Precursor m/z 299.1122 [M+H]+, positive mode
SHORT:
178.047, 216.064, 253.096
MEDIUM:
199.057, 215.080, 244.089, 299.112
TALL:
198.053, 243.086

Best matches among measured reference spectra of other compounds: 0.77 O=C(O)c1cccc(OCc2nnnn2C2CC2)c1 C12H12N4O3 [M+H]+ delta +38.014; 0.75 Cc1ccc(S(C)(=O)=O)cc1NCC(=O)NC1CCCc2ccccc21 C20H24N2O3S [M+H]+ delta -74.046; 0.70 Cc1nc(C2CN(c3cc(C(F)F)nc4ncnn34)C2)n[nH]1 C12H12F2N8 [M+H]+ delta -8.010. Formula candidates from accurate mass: C13H13F3N4O (+2.6 ppm), C11H18F3N2O2P (-2.9 ppm), C13H16F2N4S (-4.9 ppm), C12H15FN4O4 (-9.4 ppm); 38 CHNOPSFCl formulas within 10 ppm. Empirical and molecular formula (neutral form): C13H13F3N4O. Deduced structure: c1ccc(-n2cc(CNC(=O)CC)nn2)cc1C(F)(F)F. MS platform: Bruker timsTOF Pro 2. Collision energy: 20 eV. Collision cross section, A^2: 167.0.
